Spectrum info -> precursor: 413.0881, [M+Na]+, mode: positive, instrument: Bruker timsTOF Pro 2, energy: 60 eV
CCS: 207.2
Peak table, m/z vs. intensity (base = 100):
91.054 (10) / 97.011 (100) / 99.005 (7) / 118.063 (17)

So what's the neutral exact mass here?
390.0984
Determine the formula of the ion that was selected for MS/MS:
C18H19FN4NaOS2+
MS2 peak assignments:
97.011 C5H5S+, 91.054 C7H7+
Propose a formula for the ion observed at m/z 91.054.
C7H7+
The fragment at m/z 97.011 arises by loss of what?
C13H14FN4NaOS
Any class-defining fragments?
91.054 = benzyl/tropylium
Identify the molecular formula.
C18H19FN4OS2
How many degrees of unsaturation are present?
11
Substructure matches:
amide, tertiary amine, benzene ring, thiophene, aryl fluoride
Which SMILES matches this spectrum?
CCN(Cc1cccs1)Cc1nnc(C(=O)NCc2ccc(F)cc2)s1
Chemical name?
5-({ethyl[(thiophen-2-yl)methyl]amino}methyl)-N-[(4-fluorophenyl)methyl]-1,3,4-thiadiazole-2-carboxamide
